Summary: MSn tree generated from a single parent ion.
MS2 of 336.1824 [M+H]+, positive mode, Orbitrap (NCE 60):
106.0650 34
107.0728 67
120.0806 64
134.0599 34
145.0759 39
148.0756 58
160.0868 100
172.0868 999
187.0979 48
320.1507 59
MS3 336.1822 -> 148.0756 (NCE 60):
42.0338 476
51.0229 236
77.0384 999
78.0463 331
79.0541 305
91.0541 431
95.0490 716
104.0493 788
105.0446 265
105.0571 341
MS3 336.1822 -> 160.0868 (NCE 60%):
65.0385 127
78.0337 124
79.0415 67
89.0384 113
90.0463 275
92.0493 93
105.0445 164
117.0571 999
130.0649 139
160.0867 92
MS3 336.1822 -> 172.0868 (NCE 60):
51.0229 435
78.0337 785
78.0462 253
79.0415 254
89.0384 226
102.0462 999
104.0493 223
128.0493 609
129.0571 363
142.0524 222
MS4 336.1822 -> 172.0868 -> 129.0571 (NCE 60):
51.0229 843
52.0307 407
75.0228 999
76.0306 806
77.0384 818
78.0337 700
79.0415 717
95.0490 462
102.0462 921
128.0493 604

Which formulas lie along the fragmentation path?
C19H22N5O+ -(C10H12N4)-> C9H10NO+
C19H22N5O+ -(C10H12N2O)-> C9H10N3+
C19H22N5O+ -(C9H12N2O)-> C10H10N3+ -(CH3N2)-> C9H7N+
1. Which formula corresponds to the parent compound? C19H21N5O
2. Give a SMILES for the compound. c1c(-c2cccnc2)nn(C)c1CNC(=O)c1cccc(N(C)C)c1
